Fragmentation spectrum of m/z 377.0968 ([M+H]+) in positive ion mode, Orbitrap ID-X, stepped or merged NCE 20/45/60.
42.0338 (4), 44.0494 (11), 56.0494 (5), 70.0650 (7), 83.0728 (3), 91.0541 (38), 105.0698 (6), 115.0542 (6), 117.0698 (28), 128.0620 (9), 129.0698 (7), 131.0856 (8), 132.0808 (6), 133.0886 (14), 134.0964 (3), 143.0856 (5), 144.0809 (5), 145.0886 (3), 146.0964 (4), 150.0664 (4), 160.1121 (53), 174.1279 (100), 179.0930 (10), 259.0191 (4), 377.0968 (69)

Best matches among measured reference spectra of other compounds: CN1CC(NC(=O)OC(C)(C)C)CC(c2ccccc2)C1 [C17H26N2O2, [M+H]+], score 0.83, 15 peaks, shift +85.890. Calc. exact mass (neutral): 376.0899. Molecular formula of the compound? C17H21BrN4O. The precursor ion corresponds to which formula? C17H22BrN4O+. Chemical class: Piperidines / Phenylpiperidines. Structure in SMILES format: CN1CC(Nc2cnn(C)c(=O)c2Br)CC(c2ccccc2)C1.
